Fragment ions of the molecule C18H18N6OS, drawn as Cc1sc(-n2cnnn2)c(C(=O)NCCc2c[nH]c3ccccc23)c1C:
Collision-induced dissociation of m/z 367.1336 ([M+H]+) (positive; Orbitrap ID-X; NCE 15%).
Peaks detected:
strong (>30%): 144.0809 [C10H10N+] 179.0276
medium (5-30%): 154.0322 [C7H8NOS+] 159.0918 [C10H11N2+] 161.1074 [C10H13N2+] 196.0540
weak (<5%): 295.0903 [C17H15N2OS+] 322.1014
